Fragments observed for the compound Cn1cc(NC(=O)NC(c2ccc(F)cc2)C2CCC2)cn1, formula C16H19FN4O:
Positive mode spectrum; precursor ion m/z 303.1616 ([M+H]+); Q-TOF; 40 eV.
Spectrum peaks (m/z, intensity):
[69.0451,3] <C3H5N2+>
[81.0451,6] <C4H5N2+>
[82.0526,3] <C4H6N2+>
[83.0299,3]
[96.0562,4] <C4H6N3+>
[97.0403,4]
[109.0457,100] <C7H6F+>
[124.0516,87] <C5H6N3O+>
